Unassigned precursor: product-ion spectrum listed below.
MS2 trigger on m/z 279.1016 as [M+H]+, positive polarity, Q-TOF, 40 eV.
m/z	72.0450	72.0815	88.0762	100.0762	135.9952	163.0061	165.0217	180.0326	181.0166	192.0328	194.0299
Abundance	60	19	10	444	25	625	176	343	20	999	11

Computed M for [M+H]+: 279.1016 - 1.0073 = 278.0943
34 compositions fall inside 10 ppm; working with C13H15ClN4O (+3.2 ppm; RDBE 8).
Formulas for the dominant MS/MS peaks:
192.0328 C9H7ClN3+, loss of C4H9NO
180.0326 C8H7ClN3+, loss of C5H9NO
165.0217 C8H6ClN2+, loss of C5H10N2O
163.0061 C8H4ClN2+, loss of C5H12N2O
100.0762 C5H10NO+, loss of C8H6ClN3
Note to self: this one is c12cc(Cl)ccc1nc(NCCC(=O)N(C)C)cn2, C13H15ClN4O.
